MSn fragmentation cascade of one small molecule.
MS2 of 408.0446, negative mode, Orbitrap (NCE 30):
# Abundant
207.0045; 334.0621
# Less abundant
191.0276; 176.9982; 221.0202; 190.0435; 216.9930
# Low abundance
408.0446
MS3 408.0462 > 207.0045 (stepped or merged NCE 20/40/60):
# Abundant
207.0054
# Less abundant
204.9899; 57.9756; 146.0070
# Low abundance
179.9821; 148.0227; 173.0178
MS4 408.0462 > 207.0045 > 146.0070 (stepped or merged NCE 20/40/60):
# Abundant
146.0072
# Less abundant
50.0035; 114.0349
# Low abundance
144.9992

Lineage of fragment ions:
C18H13F3N3OS2- -(C9H6F3NO)-> C9H7N2S2- -(CH3NS)-> C8H4NS-
Question: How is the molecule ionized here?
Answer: [M-H]-
Question: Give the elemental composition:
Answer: C18H14F3N3OS2
Question: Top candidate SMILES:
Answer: O=C(CSc1ncnc2sc3c(c12)CCC3)Nc1cccc(C(F)(F)F)c1
